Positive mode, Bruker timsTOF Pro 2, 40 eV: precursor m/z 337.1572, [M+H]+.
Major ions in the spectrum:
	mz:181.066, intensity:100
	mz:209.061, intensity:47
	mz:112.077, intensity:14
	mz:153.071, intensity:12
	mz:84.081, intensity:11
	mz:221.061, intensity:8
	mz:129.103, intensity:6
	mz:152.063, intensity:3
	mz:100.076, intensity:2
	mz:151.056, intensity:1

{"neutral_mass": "336.1474", "precursor_ion": "C20H21N2O3+", "fragments": "209.061 C14H9O2+; 181.066 C13H9O+; 153.071 C12H9+; 112.077 C6H10NO+; 84.081 C5H10N+", "diagnostic_ions": "84.081 = tetrahydropyridinium (piperidine type)", "formula": "C20H20N2O3", "rdbe": "12", "groups": "amide; benzene ring; piperidine; furan", "smiles": "NC(=O)C1CCCN(C(=O)Cc2cc3c(ccc4ccccc43)o2)C1"}
